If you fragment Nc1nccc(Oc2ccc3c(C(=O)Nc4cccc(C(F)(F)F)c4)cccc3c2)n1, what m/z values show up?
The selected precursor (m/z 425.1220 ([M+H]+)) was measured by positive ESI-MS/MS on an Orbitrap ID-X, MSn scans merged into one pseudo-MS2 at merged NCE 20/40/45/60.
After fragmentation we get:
63.023/21% 70.029/41% 89.039/28% 115.054/94% [C9H7+] 140.050/35% [C10H6N+] 145.065/21% [C10H9O+] 168.026/26% [C8H4F2NO+] 221.071/50% [C14H9N2O+] 235.074/43% 236.082/65% [C14H10N3O+] 264.077/100% [C15H10N3O2+] 425.122/50% [C22H16F3N4O2+]
